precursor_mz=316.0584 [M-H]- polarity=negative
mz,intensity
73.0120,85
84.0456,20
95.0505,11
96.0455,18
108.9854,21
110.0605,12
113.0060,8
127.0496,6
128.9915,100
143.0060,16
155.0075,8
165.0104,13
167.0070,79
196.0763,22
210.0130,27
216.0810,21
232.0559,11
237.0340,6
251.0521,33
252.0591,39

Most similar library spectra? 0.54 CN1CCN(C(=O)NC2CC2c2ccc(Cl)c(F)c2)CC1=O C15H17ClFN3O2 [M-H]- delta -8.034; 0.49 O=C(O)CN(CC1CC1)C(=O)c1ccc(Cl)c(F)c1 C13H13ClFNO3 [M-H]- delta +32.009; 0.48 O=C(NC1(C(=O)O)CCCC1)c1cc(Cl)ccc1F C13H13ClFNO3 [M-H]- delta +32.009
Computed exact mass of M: 317.0653
Formulas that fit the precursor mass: C11H12FN3O7 (-0.8 ppm), C14H17ClFNO2S (+1.3 ppm), C13H16ClNO6 (-3.0 ppm), C9H11F4N3O5 (+6.9 ppm), C8H20N3O4PS2 (+7.5 ppm); 66 CHNOPSFCl formulas within 10 ppm
Formula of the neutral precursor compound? C14H17ClFNO2S
Q: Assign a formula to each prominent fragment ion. 252.0591 C13H12ClFNO-, 210.0130 C10H6ClFNO-, 196.0763 C13H10NO-, 167.0070 C9H5ClF-, 128.9915 C6H3ClF-, 108.9854 C6H2Cl-, 84.0456 C4H6NO-, 73.0120 C3H5S-
Which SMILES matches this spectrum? CC(CS(C)=O)C(=O)NC1CC1c1ccc(Cl)c(F)c1
Instrument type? Bruker timsTOF Pro 2
CE: 40 eV
CCS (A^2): 174.7
